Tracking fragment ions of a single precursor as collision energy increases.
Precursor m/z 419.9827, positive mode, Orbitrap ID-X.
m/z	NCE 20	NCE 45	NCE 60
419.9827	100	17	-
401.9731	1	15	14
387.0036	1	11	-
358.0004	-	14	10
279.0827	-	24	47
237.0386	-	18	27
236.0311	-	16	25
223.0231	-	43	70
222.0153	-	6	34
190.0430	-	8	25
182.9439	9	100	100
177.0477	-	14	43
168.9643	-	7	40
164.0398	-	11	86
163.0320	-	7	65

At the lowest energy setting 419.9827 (C17H15BrN3OS2+) is the base peak; at the highest, 182.9439 (C7H4BrO+) is.
Question: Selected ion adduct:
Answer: [M+H]+
Question: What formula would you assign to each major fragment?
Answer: 401.9731 C17H13BrN3S2+; 236.0311 C10H10N3S2+; 223.0231 C9H9N3S2+; 222.0153 C9H8N3S2+; 190.0430 C9H8N3S+; 182.9439 C7H4BrO+; 177.0477 C9H9N2S+; 168.9643 C7H6Br+
Question: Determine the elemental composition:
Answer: C17H14BrN3OS2
Question: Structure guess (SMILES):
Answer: c12sc3nc(SCC(=O)c4ccc(Br)cc4)nc(N)c3c1CCC2
